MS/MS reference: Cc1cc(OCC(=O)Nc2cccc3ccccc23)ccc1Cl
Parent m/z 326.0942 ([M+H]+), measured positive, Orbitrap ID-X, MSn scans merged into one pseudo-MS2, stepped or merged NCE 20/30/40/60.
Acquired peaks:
156.0806:100 184.0756:50 128.0619:42 129.0697:30 141.0696:21 155.0255:19 115.0541:17 326.0952:17 125.0150:15 167.0728:13 89.0384:11 153.0212:9 166.0651:9 98.9995:8 91.0540:8 142.0774:7 183.0678:6 139.0541:6 144.0805:6
